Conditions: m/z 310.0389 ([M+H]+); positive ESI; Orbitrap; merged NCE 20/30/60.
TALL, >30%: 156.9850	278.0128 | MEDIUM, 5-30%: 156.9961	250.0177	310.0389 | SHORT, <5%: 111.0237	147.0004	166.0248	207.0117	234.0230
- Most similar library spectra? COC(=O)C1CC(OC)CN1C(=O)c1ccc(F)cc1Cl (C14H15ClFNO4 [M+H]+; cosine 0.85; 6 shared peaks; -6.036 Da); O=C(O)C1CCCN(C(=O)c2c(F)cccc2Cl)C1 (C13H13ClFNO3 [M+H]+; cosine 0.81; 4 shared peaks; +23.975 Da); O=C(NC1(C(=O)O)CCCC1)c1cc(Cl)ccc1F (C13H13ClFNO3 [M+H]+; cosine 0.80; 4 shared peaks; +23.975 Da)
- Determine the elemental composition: C13H9ClFN3O3
- NEUTRAL_LOSSES: CH4O (methanol) to 278.0128
- Any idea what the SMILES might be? COC(=O)c1nccnc1NC(=O)c1cc(Cl)ccc1F
